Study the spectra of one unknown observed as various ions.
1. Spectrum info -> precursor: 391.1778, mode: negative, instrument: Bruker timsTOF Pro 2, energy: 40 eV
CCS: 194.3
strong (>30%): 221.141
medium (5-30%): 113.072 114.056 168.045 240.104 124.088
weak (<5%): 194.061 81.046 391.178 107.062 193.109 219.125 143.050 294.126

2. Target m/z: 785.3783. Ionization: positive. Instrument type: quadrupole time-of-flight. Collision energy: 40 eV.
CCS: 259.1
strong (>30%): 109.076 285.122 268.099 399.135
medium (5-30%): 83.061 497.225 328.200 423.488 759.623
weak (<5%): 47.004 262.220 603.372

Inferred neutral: 392.1851 from 391.1778 as [M-H]-; 392.1855 from 785.3783 as [2M+H]+
Formula	C22H24N4O3
Fragments	from the [M-H]- precursor, 240.104 C15H14NO2-, 221.141 C11H17N4O-, 168.045 C11H6NO-, 124.088 C6H10N3-, 113.072 C5H9N2O-
Smiles	CC(NC(=O)C1CCCN1C(=O)c1ccc2ccccc2c1O)c1cnn(C)c1
